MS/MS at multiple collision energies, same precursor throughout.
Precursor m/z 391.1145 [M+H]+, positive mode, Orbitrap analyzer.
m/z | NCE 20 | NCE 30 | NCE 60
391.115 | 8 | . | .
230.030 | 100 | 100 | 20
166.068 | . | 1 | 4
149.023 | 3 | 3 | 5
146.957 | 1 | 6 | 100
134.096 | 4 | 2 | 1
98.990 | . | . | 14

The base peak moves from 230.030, C9H12NO2S2+, at the lowest energy to 146.957, C4H3O2S2+, at the highest.
Q: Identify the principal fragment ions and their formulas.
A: 230.030 C9H12NO2S2+, 146.957 C4H3O2S2+
Q: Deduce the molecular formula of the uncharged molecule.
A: C19H22N2O3S2
Q: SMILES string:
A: O=C(C1CCCCN1S(=O)(=O)c1cccs1)N1CCc2ccccc2C1
